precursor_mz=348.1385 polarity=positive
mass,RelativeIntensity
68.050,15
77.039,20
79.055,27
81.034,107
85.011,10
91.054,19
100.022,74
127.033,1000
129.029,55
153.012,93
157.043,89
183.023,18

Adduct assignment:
[M+H]+
Which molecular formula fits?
C17H21N3O3S
Can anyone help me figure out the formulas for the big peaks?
157.043 C6H9N2OS+; 153.012 C6H5N2OS+; 127.033 C5H7N2S+; 100.022 C4H6NS+; 81.034 C5H5O+
Detected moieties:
urea, furan, thiazole
Output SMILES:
O=C(Nc1nc2c(s1)COCC2)N1CCCCCC1c1ccco1
Instrument:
Bruker timsTOF Pro 2
Collision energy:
60 eV
Collision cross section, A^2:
181.8
